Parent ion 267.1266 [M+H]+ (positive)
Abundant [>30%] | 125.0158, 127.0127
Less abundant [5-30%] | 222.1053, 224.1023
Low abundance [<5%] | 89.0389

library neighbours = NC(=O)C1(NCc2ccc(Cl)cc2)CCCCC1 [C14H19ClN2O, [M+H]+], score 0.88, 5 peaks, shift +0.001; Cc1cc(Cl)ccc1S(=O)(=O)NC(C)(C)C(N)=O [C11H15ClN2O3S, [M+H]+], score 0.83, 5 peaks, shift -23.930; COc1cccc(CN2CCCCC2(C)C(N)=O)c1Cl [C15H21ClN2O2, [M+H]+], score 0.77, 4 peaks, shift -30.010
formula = C14H19ClN2O
smiles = NC(=O)C1(NCc2cccc(Cl)c2)CCCCC1
instrument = Bruker timsTOF Pro 2
collision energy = 40 eV
ccs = 163.7
